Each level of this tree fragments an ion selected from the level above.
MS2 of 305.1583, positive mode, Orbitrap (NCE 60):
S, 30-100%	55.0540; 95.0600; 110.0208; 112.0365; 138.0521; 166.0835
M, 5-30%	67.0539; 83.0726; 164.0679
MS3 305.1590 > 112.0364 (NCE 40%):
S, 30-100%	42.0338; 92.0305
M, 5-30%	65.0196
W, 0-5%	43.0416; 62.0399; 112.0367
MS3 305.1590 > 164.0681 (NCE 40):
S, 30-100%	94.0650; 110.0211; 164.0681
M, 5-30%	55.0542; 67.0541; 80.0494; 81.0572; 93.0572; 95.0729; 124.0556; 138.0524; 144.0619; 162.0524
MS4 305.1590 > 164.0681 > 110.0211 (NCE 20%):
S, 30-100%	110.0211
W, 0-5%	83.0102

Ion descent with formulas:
C13H20F3N4O+ -(C10H15N3O)-> C3H5F3N+
C13H20F3N4O+ -(C6H11N3O)-> C7H9F3N+ -(C4H6)-> C3H3F3N+
Adduct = [M+H]+
Formula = C13H19F3N4O
Smiles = CC(C(=O)NC1CCN(CC(F)(F)F)CC1)n1cccn1
